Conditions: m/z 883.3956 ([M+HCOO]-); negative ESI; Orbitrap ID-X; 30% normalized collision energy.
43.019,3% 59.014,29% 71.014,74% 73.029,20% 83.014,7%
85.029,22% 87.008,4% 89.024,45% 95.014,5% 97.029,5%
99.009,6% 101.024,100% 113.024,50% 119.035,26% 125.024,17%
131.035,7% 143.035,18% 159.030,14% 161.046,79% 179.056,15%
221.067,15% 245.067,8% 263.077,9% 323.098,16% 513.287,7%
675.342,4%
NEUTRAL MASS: 838.3987
FORMULA: C42H62O17
PRECURSOR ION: C43H63O19-
FRAGMENTS: 161.046 C6H9O5-, 101.024 C4H5O3-, 71.014 C3H3O2-
CLASS: Carbohydrates and carbohydrate conjugates
NP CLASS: Terpenoids; Steroids; Cardenolides
SMILES: COC1CC(OC2CCC3(C)C(CCC45OC46CC=C(C4=CC(=O)OC4)C6(C)CCC35)C2)OC(C)C1OC1OC(COC2OC(CO)C(O)C(O)C2O)C(O)C(O)C1O
NAME: Dehydroadynerigenin beta-neritrioside
REPORTED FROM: Nerium oleander
